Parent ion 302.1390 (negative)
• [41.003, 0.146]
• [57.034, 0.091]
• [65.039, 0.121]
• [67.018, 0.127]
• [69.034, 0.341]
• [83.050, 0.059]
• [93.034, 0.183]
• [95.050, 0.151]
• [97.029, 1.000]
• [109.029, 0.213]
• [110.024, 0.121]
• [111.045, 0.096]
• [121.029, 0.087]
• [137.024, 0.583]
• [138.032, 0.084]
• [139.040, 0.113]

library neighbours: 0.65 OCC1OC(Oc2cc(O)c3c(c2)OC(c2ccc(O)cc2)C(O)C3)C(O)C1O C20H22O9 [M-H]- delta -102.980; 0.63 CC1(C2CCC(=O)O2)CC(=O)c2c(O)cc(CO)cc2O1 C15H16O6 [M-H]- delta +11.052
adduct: [M-H]-
formula: C17H21NO4
precursor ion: C17H20NO4-
rdbe: 8
class: Phenethylamines
smiles: CC(Cc1ccc(O)cc1)NCC(O)c1cc(O)cc(O)c1
name: fenoterol
instrument: Orbitrap ID-X
collision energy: 60% (normalized)
